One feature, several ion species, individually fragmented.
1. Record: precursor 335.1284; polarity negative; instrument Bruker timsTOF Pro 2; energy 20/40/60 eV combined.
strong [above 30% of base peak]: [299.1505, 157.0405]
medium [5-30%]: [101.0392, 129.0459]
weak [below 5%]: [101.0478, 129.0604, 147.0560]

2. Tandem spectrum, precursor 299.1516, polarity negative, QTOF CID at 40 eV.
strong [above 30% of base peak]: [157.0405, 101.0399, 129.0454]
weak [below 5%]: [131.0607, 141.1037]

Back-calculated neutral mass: 300.1590 from 335.1284 as [M+Cl]-, 300.1589 from 299.1516 as [M-H]-.
{"formula": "C16H20N4O2", "fragments": "from the [M-H]- precursor, 157.0405 C9H5N2O-; 129.0454 C8H5N2-", "smiles": "c1ccc2[nH]nc(CC(=O)N3CCCC(CC(N)=O)C3)c2c1"}
